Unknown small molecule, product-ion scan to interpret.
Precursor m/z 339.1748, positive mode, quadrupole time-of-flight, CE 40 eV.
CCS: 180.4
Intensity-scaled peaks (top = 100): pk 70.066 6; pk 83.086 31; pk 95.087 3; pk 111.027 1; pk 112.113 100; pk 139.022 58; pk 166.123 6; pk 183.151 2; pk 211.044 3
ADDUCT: [M+H]+
FORMULA: C17H26N2O3S
GROUPS: amide; secondary amine; benzene ring; piperidine
SMILES: Cc1ccc(S(=O)(=O)CCC(=O)NC2CCNCC2(C)C)cc1
NAME: N-(3,3-dimethylpiperidin-4-yl)-3-(4-methylbenzenesulfonyl)propanamide
